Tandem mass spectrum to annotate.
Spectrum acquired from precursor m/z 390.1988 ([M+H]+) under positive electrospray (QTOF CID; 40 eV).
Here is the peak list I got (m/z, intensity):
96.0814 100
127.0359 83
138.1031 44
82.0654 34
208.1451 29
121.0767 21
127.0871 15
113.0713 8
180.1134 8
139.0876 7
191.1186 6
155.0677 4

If [M+H]+ is correct, the neutral compound is 390.1988 - 1.0073 = 389.1915 Da.
Formula: C21H25F2N3O2, +0.1 ppm, RDBE 10 (one of 74 candidates at 10 ppm).
Assigned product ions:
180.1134 C9H14N3O+, loss of C12H12F2O
155.0677 C9H9F2+, loss of C12H17N3O2
138.1031 C7H12N3+, loss of C14H14F2O2
127.0359 C7H5F2+, loss of C14H21N3O2
113.0713 C5H9N2O+, loss of C16H17F2NO
96.0814 C6H10N+, loss of C15H16F2N2O2
82.0654 C5H8N+, loss of C16H18F2N2O2
Which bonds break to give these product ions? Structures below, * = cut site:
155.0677 *CCCc1c(F)cccc1F
127.0359 *Cc1c(F)cccc1F
113.0713 *c1nnc(C(C)C)o1
96.0814 *N1CCC2CCC21*
All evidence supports C21H25F2N3O2 with the connectivity C(C)(C)c1nnc(C23CCC2CCN3C(=O)CCCc2c(F)cccc2F)o1.
